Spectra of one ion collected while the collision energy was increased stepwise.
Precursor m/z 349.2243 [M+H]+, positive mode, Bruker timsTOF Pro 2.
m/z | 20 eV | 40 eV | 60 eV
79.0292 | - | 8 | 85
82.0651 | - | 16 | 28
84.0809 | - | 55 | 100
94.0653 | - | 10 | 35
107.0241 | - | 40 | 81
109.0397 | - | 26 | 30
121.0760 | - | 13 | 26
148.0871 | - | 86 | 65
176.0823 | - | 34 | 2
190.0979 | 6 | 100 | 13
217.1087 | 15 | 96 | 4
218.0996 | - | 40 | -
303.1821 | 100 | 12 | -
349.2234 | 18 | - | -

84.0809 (C5H10N+) becomes the base peak at high energy, while 303.1821 (C16H23N4O2+) holds that role at low energy.
Annotate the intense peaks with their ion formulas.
303.1821 C16H23N4O2+, 217.1087 C11H13N4O+, 190.0979 C10H12N3O+, 176.0823 C9H10N3O+, 148.0871 C8H10N3+, 121.0760 C7H9N2+, 109.0397 C5H5N2O+, 107.0241 C5H3N2O+
Formula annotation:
C18H28N4O3
Output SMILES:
CCOCC(NC(=O)C1CCN(c2oc(C)nc2C#N)CC1)C(C)C
